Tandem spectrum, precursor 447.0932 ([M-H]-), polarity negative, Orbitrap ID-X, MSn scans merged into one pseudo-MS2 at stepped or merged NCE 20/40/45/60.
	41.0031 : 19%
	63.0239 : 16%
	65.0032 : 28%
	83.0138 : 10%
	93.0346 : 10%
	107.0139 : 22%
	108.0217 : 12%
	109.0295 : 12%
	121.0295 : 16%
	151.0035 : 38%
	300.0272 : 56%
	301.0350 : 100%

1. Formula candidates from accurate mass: C21H20O11 (-0.2 ppm), C26H22ClO3P (+2.2 ppm), C10H21F5N6O4S2 (+4.2 ppm), C21H17ClN8S (+4.3 ppm); 167 CHNOPSFCl formulas within 5 ppm
2. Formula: C21H20O11
3. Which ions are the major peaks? 301.0350 C15H9O7-; 300.0272 C15H8O7-; 151.0035 C7H3O4-
4. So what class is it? Phenylpropanoids and polyketides / Flavonoids
5. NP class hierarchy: Shikimates and Phenylpropanoids > Flavonoids > Flavonols
6. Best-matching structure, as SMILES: CC1OC(Oc2cc(O)c3c(=O)c(O)c(-c4ccc(O)c(O)c4)oc3c2)C(O)C(O)C1O
7. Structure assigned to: Vincetoxicoside B
8. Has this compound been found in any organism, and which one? Hypericum japonicum, Arabidopsis thaliana
